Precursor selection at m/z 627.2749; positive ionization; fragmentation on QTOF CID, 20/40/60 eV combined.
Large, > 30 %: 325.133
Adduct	[2M+Na]+
Formula	C17H19FN2O2
Fragments	325.133 C17H19FN2NaO2+
